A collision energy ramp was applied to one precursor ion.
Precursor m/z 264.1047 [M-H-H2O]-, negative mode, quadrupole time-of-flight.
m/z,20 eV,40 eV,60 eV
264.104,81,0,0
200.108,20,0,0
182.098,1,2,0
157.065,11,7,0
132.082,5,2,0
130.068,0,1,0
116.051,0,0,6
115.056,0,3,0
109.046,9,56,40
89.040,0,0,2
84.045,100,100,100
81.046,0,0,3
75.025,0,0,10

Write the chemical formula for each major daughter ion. 84.045 C4H6NO-, 75.025 C6H3-. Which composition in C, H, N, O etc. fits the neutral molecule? C14H21NO3S. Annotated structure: C(N(C)S(=O)(=O)Cc1ccccc1)C1(O)CCCC1. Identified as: N-[(1-hydroxycyclopentyl)methyl]-N-methyl-1-phenylmethanesulfonamide.
